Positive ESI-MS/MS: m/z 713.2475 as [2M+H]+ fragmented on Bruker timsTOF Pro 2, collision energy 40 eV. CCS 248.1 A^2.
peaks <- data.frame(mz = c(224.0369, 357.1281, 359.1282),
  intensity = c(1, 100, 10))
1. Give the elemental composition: C19H20N2O3S
2. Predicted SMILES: O=C(c1cccc(S(=O)(=O)NC2CC2)c1)N1CCc2ccccc2C1
